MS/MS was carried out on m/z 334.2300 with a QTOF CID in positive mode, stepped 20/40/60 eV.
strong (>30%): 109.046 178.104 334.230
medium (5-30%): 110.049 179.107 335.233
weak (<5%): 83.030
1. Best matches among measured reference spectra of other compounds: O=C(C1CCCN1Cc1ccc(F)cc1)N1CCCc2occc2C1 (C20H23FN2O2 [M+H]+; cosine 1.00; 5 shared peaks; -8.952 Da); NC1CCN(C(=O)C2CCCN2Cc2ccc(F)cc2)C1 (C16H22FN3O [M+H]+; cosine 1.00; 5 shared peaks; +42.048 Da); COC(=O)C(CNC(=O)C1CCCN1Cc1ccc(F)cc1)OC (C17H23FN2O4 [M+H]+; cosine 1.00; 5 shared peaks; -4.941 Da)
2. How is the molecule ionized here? [M+H]+
3. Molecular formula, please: C19H28FN3O
4. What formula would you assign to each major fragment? 178.104 C11H13FN+; 109.046 C7H6F+
5. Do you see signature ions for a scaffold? 109.046 = fluorobenzyl
6. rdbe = 7
7. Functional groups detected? amide; secondary amine; tertiary amine; benzene ring; piperidine; pyrrolidine; aryl fluoride
8. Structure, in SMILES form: C(NC)C1CCCN(C(=O)C2CCCN2Cc2ccc(F)cc2)C1
